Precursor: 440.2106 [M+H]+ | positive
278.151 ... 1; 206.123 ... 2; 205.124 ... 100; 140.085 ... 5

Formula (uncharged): C22H33NO6S. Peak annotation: 140.085 C8H12O2+. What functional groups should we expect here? ester; amide; sulfone; phenol; benzene ring. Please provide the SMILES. CCN(C(=O)C(C)OC(=O)c1cc(C(C)C)cc(C(C)C)c1O)C1CCS(=O)(=O)C1. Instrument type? Bruker timsTOF Pro 2. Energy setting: 20 eV. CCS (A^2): 213.1.
